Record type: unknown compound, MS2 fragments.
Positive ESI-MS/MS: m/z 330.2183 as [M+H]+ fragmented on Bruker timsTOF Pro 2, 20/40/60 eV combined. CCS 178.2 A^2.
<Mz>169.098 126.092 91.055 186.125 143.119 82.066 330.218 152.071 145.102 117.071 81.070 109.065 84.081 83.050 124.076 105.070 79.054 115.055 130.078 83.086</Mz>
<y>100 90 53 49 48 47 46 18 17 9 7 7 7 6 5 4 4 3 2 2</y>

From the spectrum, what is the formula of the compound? C19H27N3O2
Annotated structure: NC(=O)CC1CCN(C(=O)NC(Cc2ccccc2)C2CC2)CC1
